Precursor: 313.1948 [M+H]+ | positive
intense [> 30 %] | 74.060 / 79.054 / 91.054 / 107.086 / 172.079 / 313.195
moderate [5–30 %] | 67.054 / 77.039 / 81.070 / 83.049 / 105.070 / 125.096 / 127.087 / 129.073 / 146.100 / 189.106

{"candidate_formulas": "C16H28N2O2S (+1.2 ppm), C15H30ClFO3 (+2.5 ppm), C9H25FN8OS (+6.1 ppm), C8H25ClN10O (-8.4 ppm), C14H27F3N2S (+9.0 ppm); 23 CHNOPSFCl formulas within 10 ppm", "formula": "C16H28N2O2S", "fragments": "172.079 C8H14NOS+, 107.086 C8H11+, 91.054 C7H7+, 79.054 C6H7+, 74.060 C3H8NO+", "smiles": "CCSC1CCC(NC(=O)NC2CCOC(C3CC3)C2)C1", "name": "1-(2-cyclopropyloxan-4-yl)-3-[3-(ethylsulfanyl)cyclopentyl]urea", "instrument": "Bruker timsTOF Pro 2", "collision_energy": "20/40/60 eV combined", "ccs": "177.4"}
